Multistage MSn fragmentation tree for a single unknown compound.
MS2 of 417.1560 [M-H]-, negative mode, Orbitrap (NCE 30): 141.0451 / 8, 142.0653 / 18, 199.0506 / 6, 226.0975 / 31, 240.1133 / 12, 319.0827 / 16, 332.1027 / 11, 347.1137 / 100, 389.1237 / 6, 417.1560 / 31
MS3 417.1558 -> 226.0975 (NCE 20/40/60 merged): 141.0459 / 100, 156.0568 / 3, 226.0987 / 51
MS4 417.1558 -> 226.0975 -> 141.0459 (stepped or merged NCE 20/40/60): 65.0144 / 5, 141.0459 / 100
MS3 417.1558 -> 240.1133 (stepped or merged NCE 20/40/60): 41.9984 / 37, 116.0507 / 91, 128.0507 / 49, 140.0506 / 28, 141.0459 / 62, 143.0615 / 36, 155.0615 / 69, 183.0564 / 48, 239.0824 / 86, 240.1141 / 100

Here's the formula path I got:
C23H21N4O4- -(C10H9NO3)-> C13H12N3O- -(C4H7NO)-> C9H5N2-
C23H21N4O4- -(C9H7NO3)-> C14H14N3O-
FORMULA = C23H22N4O4
SMILES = CCCc1nnc(-c2cc3ccccc3n2CC(=O)Nc2ccc3c(c2)OCCO3)o1
